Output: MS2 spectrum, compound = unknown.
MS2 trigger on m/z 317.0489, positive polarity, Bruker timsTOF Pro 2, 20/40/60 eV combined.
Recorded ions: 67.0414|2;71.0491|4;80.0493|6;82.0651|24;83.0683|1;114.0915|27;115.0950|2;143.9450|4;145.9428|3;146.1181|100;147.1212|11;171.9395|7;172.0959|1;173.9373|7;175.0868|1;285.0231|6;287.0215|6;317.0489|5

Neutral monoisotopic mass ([M+H]+): 317.0489 - 1.0073 = 316.0416 Da
Allowing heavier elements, C12H17BrN2O3 fits at -2.0 ppm (RDBE 5).
Major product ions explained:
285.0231 C11H14BrN2O2+, loss of methanol (CH4O)
171.9395 C5H3BrNO+, loss of C7H15NO2
146.1181 C7H16NO2+, loss of C5H2BrNO
114.0915 C6H12NO+, loss of C6H6BrNO2
82.0651 C5H8N+, loss of C7H10BrNO3
Solution: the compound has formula C12H17BrN2O3 and SMILES O(C)CC1CC(OC)CN1C(=O)c1cc(Br)c[nH]1.
